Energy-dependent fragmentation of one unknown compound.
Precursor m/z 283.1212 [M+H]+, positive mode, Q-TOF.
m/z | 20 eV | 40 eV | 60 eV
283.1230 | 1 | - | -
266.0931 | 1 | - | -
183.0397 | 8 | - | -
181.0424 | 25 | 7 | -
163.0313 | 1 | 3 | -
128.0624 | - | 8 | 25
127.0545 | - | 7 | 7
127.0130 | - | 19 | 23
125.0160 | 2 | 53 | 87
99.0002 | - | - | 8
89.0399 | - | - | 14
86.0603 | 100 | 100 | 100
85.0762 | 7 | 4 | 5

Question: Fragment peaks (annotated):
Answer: 181.0424 C10H10ClO+, 128.0624 C10H8+, 125.0160 C7H6Cl+, 89.0399 C7H5+, 86.0603 C4H8NO+
Question: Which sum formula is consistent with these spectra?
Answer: C14H19ClN2O2
Question: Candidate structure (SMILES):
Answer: C(CCNC(=O)CCCc1ccc(Cl)cc1)C(N)=O
Question: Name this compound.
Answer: 4-[4-(4-chlorophenyl)butanamido]butanamide
